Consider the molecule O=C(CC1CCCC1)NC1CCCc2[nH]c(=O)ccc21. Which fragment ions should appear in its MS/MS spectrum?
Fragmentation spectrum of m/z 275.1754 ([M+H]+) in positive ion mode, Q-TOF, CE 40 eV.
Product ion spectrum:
strong (>30%): 130.066 [C9H8N+] 148.076 [C9H10NO+]
medium (5-30%): 103.055 131.050 [C9H7O+]
weak (<5%): 120.082 [C8H10N+] 128.108 [C7H14NO+] 133.053 [C8H7NO+] 165.103 [C9H13N2O+]
CCS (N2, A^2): 172.6
